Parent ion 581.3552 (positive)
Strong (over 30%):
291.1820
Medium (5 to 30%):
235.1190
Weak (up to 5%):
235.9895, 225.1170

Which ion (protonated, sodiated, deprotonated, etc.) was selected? [2M+H]+. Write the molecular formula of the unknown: C15H22N4O2. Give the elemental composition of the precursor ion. C30H45N8O4+. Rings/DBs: 7. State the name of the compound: N-tert-butyl-N-methyl-4-(3-oxopiperazin-1-yl)pyridine-2-carboxamide. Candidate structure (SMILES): C1C(=O)NCCN1c1ccnc(C(=O)N(C)C(C)(C)C)c1. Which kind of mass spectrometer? Bruker timsTOF Pro 2. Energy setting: 20 eV. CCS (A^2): 236.2.
